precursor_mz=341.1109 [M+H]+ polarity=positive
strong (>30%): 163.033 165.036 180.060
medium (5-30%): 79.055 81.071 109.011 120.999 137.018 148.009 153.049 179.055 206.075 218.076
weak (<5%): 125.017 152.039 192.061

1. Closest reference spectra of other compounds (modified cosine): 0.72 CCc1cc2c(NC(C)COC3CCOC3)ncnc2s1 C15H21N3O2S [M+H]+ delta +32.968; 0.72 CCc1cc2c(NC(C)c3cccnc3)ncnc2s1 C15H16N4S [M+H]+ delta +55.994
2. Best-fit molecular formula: C14H20N4O2S2
3. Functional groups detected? sulfonamide, thiophene, pyrimidine
4. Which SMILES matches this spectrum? CCc1cc2c(NC3CCC(CS(N)(=O)=O)C3)ncnc2s1
5. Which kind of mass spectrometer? Bruker timsTOF Pro 2
6. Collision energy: 60 eV
7. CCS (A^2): 177.2
